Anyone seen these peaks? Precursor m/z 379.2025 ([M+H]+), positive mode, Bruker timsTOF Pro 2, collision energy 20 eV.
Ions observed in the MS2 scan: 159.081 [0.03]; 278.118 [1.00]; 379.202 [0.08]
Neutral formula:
C23H26N2O3
Substructures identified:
amide, benzene ring
Give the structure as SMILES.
O=C(Nc1ccc(C(=O)NC2CCOCC2)cc1)c1ccc(C2CCC2)cc1
Compound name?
4-cyclobutyl-N-{4-[(oxan-4-yl)carbamoyl]phenyl}benzamide
